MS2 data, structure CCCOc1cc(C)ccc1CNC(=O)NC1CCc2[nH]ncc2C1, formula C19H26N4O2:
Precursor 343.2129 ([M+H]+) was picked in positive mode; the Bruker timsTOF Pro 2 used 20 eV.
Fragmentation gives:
> 30 %: m/z 163.1125 [C11H15O+]
5–30 %: m/z 121.0659 [C8H9O+]	164.0824 [C8H10N3O+]
≤ 5 %: m/z 135.0812 [C9H11O+]	343.2141 [C19H27N4O2+]
CCS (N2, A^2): 191.7
